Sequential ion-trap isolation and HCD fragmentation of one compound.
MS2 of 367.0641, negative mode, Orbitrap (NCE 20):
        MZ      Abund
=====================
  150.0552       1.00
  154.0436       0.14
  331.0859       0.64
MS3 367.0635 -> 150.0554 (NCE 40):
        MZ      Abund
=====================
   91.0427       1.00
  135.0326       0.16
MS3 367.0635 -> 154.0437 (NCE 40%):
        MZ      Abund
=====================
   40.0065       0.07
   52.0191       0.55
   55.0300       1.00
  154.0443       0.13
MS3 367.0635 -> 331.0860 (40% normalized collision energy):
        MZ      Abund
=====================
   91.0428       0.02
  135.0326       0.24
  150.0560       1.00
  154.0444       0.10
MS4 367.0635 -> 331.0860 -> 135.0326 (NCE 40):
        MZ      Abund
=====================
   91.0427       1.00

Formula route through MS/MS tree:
C15H16ClN4O3S- -(C7H8ClN3OS)-> C8H8NO2-
C15H16ClN4O3S- -(C9H8ClNO3)-> C6H8N3S-
C15H16ClN4O3S- -(ClH)-> C15H15N4O3S- -(C8H10N3OS)-> C7H5NO2-
{"adduct": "[M+Cl]-", "formula": "C15H16N4O3S", "smiles": "COC(=O)c1ccc(NC(=O)Nc2c3c(nn2C)CSC3)cc1"}
